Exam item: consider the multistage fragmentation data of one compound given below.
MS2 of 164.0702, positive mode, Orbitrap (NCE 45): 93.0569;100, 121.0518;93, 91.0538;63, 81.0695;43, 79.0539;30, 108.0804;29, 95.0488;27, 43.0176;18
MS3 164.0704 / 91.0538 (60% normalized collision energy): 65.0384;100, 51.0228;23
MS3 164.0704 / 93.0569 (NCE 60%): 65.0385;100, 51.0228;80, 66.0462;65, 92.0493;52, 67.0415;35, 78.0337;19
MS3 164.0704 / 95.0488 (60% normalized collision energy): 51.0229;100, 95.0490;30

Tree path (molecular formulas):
C9H10NO2+, minus C3H3O2 gives C6H7N+
{"adduct": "[M+H-H2O]+", "formula": "C9H11NO3", "smiles": "CC(C)c1ccc(C(=O)O)c(=O)[nH]1"}
